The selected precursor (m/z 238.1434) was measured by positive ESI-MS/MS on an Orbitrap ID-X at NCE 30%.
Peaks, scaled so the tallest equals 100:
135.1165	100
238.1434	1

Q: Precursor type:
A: [M+H]+
Q: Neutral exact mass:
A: 237.1365
Q: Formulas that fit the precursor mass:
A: C11H21F2NS (-0.6 ppm), C13H19NO3 (-1.6 ppm), C8H20ClN5O (+2.0 ppm), C7H20N5O2P (+2.8 ppm), C6H16FN7O2 (+4.9 ppm); 6 CHNOPSFCl formulas within 5 ppm
Q: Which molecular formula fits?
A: C13H19NO3
Q: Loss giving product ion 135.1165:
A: C3H5NO3
Q: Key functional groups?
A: carboxylic acid; amide
Q: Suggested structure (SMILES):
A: C12CC3CC(C1)CC(C(=O)NCC(=O)O)(C3)C2
